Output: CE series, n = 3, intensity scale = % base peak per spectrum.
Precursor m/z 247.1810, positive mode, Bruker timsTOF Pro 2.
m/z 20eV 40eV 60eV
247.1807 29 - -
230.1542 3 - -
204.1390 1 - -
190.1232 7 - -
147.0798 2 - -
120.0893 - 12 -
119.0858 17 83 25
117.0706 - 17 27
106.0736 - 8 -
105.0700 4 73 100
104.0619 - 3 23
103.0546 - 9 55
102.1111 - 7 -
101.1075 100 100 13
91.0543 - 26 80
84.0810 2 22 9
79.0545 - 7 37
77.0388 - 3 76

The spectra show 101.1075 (C5H13N2+) as the strongest signal at low energy, with 105.0700 (C8H9+) taking its place at high energy.
{"adduct": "[M+H]+", "fragments": "119.0858 C9H11+; 117.0706 C9H9+; 105.0700 C8H9+; 104.0619 C8H8+; 103.0546 C8H7+; 101.1075 C5H13N2+; 91.0543 C7H7+; 84.0810 C5H10N+", "formula": "C15H22N2O", "smiles": "C1CNC(C)CN1C(=O)CCc1cccc(C)c1"}
